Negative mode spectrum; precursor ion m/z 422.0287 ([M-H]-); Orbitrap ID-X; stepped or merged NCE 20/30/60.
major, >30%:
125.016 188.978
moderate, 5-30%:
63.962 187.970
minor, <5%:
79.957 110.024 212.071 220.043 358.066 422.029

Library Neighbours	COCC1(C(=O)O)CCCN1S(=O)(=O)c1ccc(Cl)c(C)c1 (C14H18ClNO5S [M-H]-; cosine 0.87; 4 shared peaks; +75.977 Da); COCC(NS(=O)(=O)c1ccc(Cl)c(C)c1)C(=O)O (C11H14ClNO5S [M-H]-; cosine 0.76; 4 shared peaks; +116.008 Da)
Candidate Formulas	C10H19F5NO5PS2 (-0.6 ppm), C19H18ClNO4S2 (-1.4 ppm), C23H4F3N5O (-1.9 ppm), C12H16ClF2NO11 (-4.8 ppm); 141 CHNOPSFCl formulas within 5 ppm
Formula	C19H18ClNO4S2
Fragments	220.043 C11H10NO2S-; 188.978 C7H6ClO2S-; 187.970 C7H5ClO2S-; 125.016 C7H6Cl-; 63.962 O2S-
Smiles	O=C(NCCc1cccs1)c1ccc(CS(=O)(=O)Cc2ccccc2Cl)o1
